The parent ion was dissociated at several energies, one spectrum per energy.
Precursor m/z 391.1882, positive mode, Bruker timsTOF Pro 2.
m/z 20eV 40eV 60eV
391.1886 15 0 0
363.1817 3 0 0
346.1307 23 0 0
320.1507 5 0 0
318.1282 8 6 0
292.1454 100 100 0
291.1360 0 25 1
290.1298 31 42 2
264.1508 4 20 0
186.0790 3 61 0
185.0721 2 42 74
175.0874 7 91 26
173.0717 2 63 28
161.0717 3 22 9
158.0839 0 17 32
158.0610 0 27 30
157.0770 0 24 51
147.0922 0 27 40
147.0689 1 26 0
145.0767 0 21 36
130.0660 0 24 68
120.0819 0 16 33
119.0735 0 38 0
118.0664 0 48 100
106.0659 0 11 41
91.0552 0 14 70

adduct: [M+H]+
fragments: 346.1307 C19H16N5O2+; 291.1360 C16H15N6+; 290.1298 C18H16N3O+; 185.0721 C11H9N2O+; 175.0874 C10H11N2O+; 173.0717 C10H9N2O+; 161.0717 C9H9N2O+; 158.0839 C10H10N2+
formula: C21H22N6O2
smiles: CCNC(=O)N1CCc2ccc(NC(=O)c3cn(-c4cccc(C)c4)nn3)cc21
